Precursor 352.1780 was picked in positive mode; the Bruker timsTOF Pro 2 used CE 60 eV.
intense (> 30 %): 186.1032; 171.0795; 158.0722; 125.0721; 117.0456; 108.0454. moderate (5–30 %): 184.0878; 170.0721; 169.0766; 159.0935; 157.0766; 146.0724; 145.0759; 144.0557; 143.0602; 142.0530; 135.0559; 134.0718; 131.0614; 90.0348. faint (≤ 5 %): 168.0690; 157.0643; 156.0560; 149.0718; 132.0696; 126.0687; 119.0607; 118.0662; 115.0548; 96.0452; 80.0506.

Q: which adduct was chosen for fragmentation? [M+H]+. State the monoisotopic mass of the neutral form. 351.1695. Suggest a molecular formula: C19H21N5O2. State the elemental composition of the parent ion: C19H22N5O2+. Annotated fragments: 186.1032 C11H12N3+, 158.0722 C9H8N3+, 125.0721 C6H9N2O+, 117.0456 C7H5N2+, 108.0454 C6H6NO+. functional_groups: amide, nitrile, pyridine, pyrrolidine. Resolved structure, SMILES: CC(=O)NCc1cc(OC2CCN(c3ccc(C#N)c(C)n3)C2)ccn1.
